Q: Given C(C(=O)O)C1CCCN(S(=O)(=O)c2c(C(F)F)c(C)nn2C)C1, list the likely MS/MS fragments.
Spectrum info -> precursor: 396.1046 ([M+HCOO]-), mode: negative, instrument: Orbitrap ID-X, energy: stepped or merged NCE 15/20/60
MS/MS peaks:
```
350.0990[100] <C13H18F2N3O4S->
145.0576[20] <C6H7F2N2->
64.9697[15] <HO2S->
84.0249[15]
125.0514[6] <C6H6FN2->
63.9619[6] <O2S->
79.0296[5]
64.0187[3]
50.0031[3]
91.0296[2] <C5H3N2->
104.0312[2]
```
